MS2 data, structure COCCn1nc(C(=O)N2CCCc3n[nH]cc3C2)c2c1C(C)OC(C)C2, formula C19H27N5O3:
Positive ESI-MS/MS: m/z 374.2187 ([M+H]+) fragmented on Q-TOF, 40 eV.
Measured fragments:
{121.0765, 5} {135.0560, 9} {179.0826, 8} {179.1190, 2} {193.0980, 20} {237.1241, 100}
